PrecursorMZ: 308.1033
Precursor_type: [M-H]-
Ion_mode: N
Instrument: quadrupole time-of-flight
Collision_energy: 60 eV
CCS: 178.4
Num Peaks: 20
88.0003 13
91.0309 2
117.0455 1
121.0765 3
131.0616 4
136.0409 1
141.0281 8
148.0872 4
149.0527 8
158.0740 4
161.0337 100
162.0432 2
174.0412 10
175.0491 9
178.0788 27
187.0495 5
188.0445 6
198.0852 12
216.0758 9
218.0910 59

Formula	C12H15F4N3O2
Smiles	O=C(OCCF)N1CCC(c2ncc(C(F)(F)F)[nH]2)CC1
